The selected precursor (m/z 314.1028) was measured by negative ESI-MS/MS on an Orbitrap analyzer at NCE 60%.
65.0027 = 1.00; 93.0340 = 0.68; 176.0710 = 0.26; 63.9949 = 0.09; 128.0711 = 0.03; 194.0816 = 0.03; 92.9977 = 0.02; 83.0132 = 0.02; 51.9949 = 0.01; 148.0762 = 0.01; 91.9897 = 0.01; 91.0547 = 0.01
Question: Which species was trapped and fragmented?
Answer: [M-H]-
Question: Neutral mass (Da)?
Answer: 315.1107
Question: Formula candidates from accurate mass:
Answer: C9H21N3O7S (+0.2 ppm), C17H17NO5 (-1.9 ppm), C13H13F4N5 (-2.0 ppm); 23 CHNOPSFCl formulas within 5 ppm
Question: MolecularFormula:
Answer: C17H17NO5
Question: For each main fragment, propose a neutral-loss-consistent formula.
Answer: 176.0710 C10H10NO2-; 93.0340 C6H5O-; 65.0027 C4HO-; 63.9949 C4O-
Question: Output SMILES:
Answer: O=C(O)C1CCN(C(=O)c2ccc(Oc3ccccc3)o2)CC1
